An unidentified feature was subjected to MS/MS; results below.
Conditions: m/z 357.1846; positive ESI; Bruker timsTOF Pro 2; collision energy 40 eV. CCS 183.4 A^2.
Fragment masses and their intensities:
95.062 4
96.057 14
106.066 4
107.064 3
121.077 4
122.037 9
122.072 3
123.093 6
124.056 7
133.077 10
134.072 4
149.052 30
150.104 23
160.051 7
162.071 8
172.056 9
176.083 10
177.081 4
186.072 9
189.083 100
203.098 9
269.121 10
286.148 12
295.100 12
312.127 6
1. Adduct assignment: [M+H]+
2. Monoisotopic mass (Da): 356.1761
3. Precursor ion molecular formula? C18H22FN6O+
4. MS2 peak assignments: 295.100 C16H12FN4O+, 189.083 C11H10FN2+, 149.052 C8H6FN2+
5. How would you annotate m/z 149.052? C8H6FN2+
6. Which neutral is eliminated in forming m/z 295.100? C2H10N2
7. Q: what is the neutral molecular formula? C18H21FN6O
8. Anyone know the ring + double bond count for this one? 11
9. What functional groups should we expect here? aniline nitrogen, nitrile, urea, benzene ring, piperidine, pyrazole, aryl fluoride
10. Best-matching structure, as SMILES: CCNC(=O)Nc1c[nH]nc1C1CCCN(c2cccc(F)c2C#N)C1
11. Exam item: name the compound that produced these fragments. 1-{3-[1-(2-cyano-3-fluorophenyl)piperidin-3-yl]-1H-pyrazol-4-yl}-3-ethylurea
